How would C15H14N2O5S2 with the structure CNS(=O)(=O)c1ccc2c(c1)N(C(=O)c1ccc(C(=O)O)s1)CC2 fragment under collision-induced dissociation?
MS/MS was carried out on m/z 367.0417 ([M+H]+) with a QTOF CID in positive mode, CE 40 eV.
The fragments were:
109.981=3 <C5H2OS+>,
110.990=21 <C5H3OS+>,
144.045=6 <C9H6NO+>,
154.980=100 <C6H3O3S+>,
156.978=6,
166.064=3,
167.072=4,
168.012=52 <C7H6NO2S+>,
195.070=3,
198.037=4 <C12H8NS+>,
200.054=5 <C12H10NS+>,
210.038=61 <C13H8NS+>,
223.087=5,
226.033=20 <C13H8NOS+>,
228.049=51 <C13H10NOS+>,
230.043=5,
254.027=12 <C14H8NO2S+>,
271.030=36 <C14H9NO3S+>,
272.037=32 <C14H10NO3S+>,
284.061=27
Ion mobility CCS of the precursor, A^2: 187.9
